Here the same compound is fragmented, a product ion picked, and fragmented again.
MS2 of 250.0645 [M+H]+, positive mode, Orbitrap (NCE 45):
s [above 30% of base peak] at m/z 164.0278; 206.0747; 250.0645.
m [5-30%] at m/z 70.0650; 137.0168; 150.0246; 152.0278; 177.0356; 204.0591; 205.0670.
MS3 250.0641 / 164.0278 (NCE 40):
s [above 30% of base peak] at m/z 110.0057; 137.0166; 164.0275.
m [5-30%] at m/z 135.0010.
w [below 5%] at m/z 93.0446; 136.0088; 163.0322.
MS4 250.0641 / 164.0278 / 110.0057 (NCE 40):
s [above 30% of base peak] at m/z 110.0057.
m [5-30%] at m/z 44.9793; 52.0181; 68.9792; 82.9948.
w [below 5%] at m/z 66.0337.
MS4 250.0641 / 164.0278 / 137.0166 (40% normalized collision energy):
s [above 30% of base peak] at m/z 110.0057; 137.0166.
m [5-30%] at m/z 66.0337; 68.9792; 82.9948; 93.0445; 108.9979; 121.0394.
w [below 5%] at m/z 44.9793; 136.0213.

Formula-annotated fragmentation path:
C11H12N3O2S+, minus C4H6O2 gives C7H6N3S+, minus C2H2N2 gives C5H4NS+
C11H12N3O2S+, minus C4H6O2 gives C7H6N3S+, minus CHN gives C6H5N2S+
Which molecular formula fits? C11H11N3O2S
Translate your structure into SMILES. O=C(O)C1CCCN1c1ncnc2sccc12
